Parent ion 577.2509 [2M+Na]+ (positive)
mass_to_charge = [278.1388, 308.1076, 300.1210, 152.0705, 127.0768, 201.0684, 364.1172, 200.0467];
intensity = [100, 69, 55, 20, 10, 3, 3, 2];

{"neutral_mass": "277.1314", "formula": "C15H19NO4", "name": "N-(2,3-dihydro-1,4-benzodioxin-5-yl)-3-(oxolan-3-yl)propanamide", "smiles": "O1CCOc2cccc(NC(=O)CCC3CCOC3)c21", "instrument": "Bruker timsTOF Pro 2", "collision_energy": "40 eV", "ccs": "227.7"}
